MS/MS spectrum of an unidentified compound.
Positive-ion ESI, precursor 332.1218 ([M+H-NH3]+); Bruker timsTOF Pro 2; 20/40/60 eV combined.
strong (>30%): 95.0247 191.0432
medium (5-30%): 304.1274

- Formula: C14H19F3N4O3
- Which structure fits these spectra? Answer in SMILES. COCC1(C(N)=O)CCCN1C(=O)c1cnn(CCC(F)(F)F)c1
